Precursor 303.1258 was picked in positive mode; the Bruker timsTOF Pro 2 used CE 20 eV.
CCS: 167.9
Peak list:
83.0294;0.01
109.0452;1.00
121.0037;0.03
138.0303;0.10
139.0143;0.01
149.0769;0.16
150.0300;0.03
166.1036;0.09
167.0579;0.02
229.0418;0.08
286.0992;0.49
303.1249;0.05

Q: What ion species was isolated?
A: [M+H]+
Q: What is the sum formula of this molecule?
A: C15H15FN4O2
Q: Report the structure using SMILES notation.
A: NC(=O)c1cc(C(=O)N(Cc2ccccc2F)C2CC2)n[nH]1
